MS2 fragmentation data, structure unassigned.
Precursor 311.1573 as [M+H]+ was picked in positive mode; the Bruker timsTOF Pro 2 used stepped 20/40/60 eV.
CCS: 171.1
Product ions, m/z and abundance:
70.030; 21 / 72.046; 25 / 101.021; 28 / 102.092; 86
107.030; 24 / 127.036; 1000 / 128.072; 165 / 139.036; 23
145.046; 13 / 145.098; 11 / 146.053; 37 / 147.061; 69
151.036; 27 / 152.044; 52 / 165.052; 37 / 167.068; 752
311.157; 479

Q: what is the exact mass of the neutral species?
310.1493
Fragmentation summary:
167.068 C10H9F2+; 165.052 C10H7F2+; 152.044 C9H6F2+; 147.061 C10H8F+; 128.072 C6H10NO2+; 127.036 C7H5F2+; 102.092 C5H12NO+
m/z 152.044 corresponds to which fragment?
C9H6F2+
To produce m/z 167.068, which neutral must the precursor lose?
C6H12N2O2
Which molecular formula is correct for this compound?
C16H20F2N2O2
Predicted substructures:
urea, benzene ring, morpholine, aryl fluoride
Structure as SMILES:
CC1COCCN1C(=O)NC(c1cc(F)ccc1F)C1CC1
Proposed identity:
N-[cyclopropyl(2,5-difluorophenyl)methyl]-3-methylmorpholine-4-carboxamide
